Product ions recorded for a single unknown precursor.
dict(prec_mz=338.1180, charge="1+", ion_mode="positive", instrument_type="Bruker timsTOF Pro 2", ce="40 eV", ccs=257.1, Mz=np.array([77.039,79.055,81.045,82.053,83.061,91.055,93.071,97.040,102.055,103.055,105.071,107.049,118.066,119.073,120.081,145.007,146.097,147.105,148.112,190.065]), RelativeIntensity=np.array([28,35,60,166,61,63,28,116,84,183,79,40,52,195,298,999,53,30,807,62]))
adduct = [M+H]+
neutral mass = 337.1096
precursor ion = C15H20N3O4S+
fragments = 148.112 C10H14N+, 145.007 C4H5N2O2S+, 120.081 C8H10N+, 119.073 C8H9N+, 103.055 C8H7+
diagnostic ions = 120.081 = phenylalanine immonium; 91.055 = benzyl/tropylium
formula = C15H19N3O4S
rdbe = 8
groups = carboxylic acid, sulfonamide, benzene ring, pyrazole
smiles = N(CC)(C(Cc1ccccc1)C(=O)O)S(=O)(=O)c1cnn(C)c1
